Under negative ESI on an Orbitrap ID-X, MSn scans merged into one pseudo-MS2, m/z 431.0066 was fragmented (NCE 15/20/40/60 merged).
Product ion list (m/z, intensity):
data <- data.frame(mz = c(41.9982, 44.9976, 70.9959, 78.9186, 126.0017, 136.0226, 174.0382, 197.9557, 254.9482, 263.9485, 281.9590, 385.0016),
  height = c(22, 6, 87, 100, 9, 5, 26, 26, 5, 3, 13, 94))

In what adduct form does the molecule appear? [M+HCOO]-. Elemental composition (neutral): C18H15BrN2OS. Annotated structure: Cc1nc(-c2ccccc2)sc1CNC(=O)c1cccc(Br)c1.
